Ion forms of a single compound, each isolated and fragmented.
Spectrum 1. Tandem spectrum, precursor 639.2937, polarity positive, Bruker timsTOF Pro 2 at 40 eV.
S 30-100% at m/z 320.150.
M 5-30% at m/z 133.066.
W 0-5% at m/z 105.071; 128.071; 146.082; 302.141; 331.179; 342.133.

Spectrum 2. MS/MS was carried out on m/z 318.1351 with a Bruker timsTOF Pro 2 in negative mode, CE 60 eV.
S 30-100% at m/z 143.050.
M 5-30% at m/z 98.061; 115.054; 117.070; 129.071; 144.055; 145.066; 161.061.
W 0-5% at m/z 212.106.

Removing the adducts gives 319.1432 from 639.2937 as [2M+H]+, 319.1424 from 318.1351 as [M-H]-.
- Which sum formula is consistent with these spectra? C17H21NO5
- Annotate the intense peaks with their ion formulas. from the [M-H]- precursor, 161.061 C10H9O2-; 143.050 C10H7O-; 129.071 C10H9-; 117.070 C9H9-; 115.054 C9H7-
- Translate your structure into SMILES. O=C(O)CC1CN(C(=O)CC2OCCc3ccccc32)CCO1
